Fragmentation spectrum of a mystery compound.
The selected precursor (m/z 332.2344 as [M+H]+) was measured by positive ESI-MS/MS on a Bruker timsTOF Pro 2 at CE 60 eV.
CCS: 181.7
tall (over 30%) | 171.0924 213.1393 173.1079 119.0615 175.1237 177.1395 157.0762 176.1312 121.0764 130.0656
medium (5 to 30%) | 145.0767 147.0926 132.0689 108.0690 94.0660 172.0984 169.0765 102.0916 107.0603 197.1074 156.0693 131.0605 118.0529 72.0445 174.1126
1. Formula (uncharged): C19H29N3O2
2. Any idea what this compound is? 2,2-dimethyl-N-(2-{[2-(piperidin-1-yl)phenyl]carbamoyl}ethyl)propanamide
3. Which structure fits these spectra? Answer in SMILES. CC(C)(C)C(=O)NCCC(=O)Nc1ccccc1N1CCCCC1
